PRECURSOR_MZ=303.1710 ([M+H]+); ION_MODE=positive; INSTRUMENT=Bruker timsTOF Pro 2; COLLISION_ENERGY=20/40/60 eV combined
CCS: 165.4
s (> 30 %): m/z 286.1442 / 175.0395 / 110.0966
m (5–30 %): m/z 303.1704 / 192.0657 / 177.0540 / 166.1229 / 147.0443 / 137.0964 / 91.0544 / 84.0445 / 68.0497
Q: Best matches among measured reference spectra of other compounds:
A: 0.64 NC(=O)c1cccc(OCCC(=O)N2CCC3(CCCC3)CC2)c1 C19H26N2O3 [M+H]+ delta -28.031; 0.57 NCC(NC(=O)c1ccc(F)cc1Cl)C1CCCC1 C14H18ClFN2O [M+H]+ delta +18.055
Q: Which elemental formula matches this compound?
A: C17H22N2O3
Q: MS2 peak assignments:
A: 286.1442 C17H20NO3+, 175.0395 C10H7O3+, 110.0966 C7H12N+
Q: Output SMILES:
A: CC1(C)C2CN(C(=O)CCOc3cccc(C(N)=O)c3)CC21
